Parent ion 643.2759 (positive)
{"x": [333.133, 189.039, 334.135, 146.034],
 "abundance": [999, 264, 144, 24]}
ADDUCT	[2M+Na]+
FORMULA	C17H18N4O2
FRAGMENTS	189.039 C6H6N4NaO2+
SMILES	Cc1ccc2c(c1)C(NC(=O)c1nccnc1C(N)=O)CCC2
INSTRUMENT	Bruker timsTOF Pro 2
COLLISION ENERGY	60 eV
CCS	246.0
